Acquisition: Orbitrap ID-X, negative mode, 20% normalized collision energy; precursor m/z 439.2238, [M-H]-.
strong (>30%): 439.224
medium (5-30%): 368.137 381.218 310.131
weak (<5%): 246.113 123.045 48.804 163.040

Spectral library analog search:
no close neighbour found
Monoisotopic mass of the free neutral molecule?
440.2311
Which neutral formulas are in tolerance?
C25H32N2O5 (-0.1 ppm), C17H33F5N2O5 (+0.3 ppm), C23H34F2N2O2S (+0.4 ppm), C20H41ClN2O2S2 (+2.9 ppm), C15H33FN8O4S (-4.3 ppm); 51 CHNOPSFCl formulas within 5 ppm
State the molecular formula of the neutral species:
C25H32N2O5
Proposed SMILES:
COc1cccc(OCC(=O)Nc2ccc3c(c2)N(CCC(C)C)C(=O)C(C)(C)CO3)c1
